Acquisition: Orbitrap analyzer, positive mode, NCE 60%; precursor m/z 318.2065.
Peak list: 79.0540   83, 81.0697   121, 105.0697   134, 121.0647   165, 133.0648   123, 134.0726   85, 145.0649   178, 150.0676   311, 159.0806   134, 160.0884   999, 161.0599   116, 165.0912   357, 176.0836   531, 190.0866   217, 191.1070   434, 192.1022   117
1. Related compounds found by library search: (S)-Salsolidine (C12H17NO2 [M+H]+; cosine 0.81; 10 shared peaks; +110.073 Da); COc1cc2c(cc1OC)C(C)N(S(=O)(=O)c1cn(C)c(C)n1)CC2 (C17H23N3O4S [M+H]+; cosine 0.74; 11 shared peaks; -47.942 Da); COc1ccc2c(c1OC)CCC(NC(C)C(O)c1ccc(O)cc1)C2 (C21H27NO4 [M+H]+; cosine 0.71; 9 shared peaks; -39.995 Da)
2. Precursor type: [M+H]+
3. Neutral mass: 317.1991
4. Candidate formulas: C19H27NO3 (+0.4 ppm), C9H25F2N7O3 (+1.7 ppm), C16H28FNO4 (-3.2 ppm), C13H28N5O2P (+3.7 ppm), C14H27F4NO2 (+4.5 ppm); 8 CHNOPSFCl formulas within 5 ppm
5. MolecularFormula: C19H27NO3
6. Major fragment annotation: 191.1070 C12H15O2+, 176.0836 C11H12O2+, 165.0912 C10H13O2+, 160.0884 C11H12O+, 150.0676 C9H10O2+
7. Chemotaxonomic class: Tetrahydroisoquinolines
8. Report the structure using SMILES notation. COc1cc2c(cc1OC)C1CC(=O)C(CC(C)C)CN1CC2
9. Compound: Tetrabenazine
